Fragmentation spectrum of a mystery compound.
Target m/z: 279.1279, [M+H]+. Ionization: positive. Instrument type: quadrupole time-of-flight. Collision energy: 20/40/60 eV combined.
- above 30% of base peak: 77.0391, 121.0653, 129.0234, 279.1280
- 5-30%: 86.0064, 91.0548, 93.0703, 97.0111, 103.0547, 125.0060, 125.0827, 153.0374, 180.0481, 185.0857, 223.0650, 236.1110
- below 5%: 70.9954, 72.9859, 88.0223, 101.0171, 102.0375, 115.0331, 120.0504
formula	C13H18N4OS
smiles	CC(C)Cn1nnnc1SCCOc1ccccc1
name	1-(2-methylpropyl)-5-[(2-phenoxyethyl)sulfanyl]-1H-1,2,3,4-tetrazole
